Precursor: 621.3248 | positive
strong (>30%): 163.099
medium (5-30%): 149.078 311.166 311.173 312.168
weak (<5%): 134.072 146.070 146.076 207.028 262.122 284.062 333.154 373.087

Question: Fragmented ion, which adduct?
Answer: [2M+H]+
Question: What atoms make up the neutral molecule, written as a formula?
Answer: C18H19FN4
Question: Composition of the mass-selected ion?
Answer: C36H39F2N8+
Question: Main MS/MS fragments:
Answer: 311.166 C18H20FN4+, 163.099 C8H11N4+
Question: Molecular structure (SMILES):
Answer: Fc1ccc2c(c1)CCCC2NCCc1nnc2ccccn12
Question: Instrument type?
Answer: Bruker timsTOF Pro 2
Question: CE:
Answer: 40 eV
Question: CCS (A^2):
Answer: 235.3
